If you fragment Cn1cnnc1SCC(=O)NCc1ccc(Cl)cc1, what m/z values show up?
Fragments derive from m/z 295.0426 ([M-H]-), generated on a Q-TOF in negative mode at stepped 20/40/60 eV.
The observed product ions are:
82.0408 / 22
113.0053 / 7
114.0132 / 100
128.0285 / 7
211.9902 / 3
211.9945 / 3
CCS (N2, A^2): 165.2
